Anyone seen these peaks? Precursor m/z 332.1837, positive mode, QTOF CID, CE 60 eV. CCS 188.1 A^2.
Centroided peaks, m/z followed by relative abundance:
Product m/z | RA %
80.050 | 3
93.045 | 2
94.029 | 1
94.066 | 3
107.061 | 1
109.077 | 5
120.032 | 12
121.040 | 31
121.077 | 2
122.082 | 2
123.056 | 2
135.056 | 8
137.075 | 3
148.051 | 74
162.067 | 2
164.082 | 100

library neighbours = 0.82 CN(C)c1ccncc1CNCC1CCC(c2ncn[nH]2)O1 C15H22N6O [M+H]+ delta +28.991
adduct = [M+H]+
neutral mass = 331.1757
candidate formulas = C14H25F4NO3 (-1.9 ppm), C15H21N7O2 (+2.3 ppm), C12H25ClF3N5 (+4.1 ppm), C20H23F2NO (+5.0 ppm), C17H30ClNOS (+8.3 ppm); 33 CHNOPSFCl formulas within 10 ppm
formula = C15H21N7O2
fragments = 164.082 C8H10N3O+; 148.051 C7H6N3O+; 121.040 C6H5N2O+
rdbe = 9
groups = methoxy; urea; pyridine; pyrrolidine
smiles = COC1CN(C(=O)Nc2cncc(N(C)C)c2)CC1c1c[nH]nn1
